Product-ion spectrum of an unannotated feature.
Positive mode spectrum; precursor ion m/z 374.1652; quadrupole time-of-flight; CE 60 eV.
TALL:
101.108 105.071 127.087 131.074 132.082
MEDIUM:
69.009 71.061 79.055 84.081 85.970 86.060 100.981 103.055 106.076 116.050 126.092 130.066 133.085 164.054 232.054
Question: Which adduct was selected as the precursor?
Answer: [M+H]+
Question: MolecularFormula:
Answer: C18H23N5O2S
Question: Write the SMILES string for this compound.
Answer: CC(=O)N1CCN(C(=O)Nc2nnc(-c3cc(C)cc(C)c3)s2)C(C)C1
